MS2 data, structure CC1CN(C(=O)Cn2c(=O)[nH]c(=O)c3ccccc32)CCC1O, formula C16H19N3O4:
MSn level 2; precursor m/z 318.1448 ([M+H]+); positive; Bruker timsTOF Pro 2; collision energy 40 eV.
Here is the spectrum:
s [over 30%]:
132.045
m [5 to 30%]:
175.051 [C9H7N2O2+]; 116.108 [C6H14NO+]; 98.097 [C6H12N+]
Collision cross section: 172.4
